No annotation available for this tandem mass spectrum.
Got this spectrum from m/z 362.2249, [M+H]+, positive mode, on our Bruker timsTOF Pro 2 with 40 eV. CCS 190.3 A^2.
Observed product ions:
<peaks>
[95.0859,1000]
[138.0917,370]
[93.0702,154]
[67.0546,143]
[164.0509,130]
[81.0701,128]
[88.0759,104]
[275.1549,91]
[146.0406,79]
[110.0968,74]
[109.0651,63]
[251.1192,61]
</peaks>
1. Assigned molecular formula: C20H28FN3O2
2. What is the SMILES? N1(C(=O)NCC(c2ccccc2F)N2CCOCC2)CCC(C2CC2)C1
